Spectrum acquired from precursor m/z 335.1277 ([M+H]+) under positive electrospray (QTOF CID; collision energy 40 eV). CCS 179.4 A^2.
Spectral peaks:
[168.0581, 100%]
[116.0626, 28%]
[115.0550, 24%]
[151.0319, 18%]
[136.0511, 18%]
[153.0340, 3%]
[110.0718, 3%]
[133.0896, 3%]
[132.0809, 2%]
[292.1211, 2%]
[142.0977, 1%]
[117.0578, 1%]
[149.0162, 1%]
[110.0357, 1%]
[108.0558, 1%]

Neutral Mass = 334.1197
Formula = C16H19ClN4O2
Smiles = COCCn1ccc(NC(=O)NC2(c3cccc(Cl)c3)CC2)n1
